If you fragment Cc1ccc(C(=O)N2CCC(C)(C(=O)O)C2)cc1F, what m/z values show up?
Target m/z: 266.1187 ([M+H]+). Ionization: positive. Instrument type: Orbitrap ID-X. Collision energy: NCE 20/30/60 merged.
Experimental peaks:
[137.0394,100] <C8H6FO+>
[109.0448,34] <C7H6F+>
[266.1183,24] <C14H17FNO3+>
[220.1130,11] <C13H15FNO+>
[127.0554,10]
[84.0804,5] <C5H10N+>
[112.0753,5] <C6H10NO+>
[83.0290,4]
